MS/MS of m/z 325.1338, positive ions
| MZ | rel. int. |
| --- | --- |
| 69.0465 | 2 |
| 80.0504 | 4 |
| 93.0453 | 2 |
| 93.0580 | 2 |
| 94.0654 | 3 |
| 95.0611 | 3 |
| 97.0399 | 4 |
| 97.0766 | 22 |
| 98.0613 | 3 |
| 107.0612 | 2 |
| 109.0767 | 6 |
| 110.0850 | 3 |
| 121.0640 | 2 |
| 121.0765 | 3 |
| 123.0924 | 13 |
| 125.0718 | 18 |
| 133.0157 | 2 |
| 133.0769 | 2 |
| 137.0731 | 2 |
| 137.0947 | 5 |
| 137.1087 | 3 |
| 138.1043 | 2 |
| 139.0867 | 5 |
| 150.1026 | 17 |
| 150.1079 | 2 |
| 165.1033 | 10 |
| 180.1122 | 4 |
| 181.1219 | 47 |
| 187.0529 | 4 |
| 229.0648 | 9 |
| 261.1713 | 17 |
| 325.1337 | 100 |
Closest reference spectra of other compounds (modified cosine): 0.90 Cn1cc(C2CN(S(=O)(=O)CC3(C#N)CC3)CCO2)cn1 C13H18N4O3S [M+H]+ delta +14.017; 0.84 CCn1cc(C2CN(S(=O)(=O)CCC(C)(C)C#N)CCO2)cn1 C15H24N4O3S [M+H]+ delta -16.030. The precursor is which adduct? [M+H]+. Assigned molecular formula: C14H20N4O3S. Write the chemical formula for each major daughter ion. 229.0648 C9H13N2O3S+, 165.1033 C9H13N2O+, 150.1026 C8H12N3+, 139.0867 C7H11N2O+, 125.0718 C6H9N2O+, 123.0924 C7H11N2+, 109.0767 C6H9N2+, 97.0766 C5H9N2+. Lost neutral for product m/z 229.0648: C5H8N2. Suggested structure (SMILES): CCn1cc(C2CN(S(=O)(=O)CC3(C#N)CC3)CCO2)cn1. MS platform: Bruker timsTOF Pro 2. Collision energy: stepped 20/40/60 eV. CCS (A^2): 173.9.
